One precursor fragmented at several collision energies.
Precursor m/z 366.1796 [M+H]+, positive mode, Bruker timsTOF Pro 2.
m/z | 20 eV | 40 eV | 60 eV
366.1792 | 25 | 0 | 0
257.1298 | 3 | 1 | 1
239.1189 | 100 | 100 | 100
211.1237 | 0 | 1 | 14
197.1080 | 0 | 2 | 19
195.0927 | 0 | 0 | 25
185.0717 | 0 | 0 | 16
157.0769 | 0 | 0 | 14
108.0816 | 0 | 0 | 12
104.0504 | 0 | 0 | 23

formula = C19H22F3N3O
smiles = CCN(CC(F)(F)F)C(=O)c1nc(-c2ccccc2)n2c1CCCCC2
